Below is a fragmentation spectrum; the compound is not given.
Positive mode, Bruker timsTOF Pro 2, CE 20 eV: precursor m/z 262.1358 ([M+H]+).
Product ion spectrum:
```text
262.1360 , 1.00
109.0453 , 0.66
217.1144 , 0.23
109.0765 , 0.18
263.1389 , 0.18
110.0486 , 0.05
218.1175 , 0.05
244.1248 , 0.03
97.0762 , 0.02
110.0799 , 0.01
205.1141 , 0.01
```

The [M+H]+ assignment implies a neutral mass of 262.1358 - 1.0073 = 261.1285 Da.
Neutral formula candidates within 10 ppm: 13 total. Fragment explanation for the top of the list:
C11H17F2N3O2 -1.4 ppm, 61%
C14H16FN3O +3.0 ppm, 78%
C7H13F2N9 +8.9 ppm, 61%
Best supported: C14H16FN3O, mass error +3.0 ppm, RDBE 8.
How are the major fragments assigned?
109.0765 C6H9N2+, loss of C8H8FNO
109.0453 C7H6F+, loss of C7H11N3O; fluorobenzyl
The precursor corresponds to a C14H16FN3O species with structure Cc1cc(C)n(CC(=O)NCc2ccccc2F)n1.
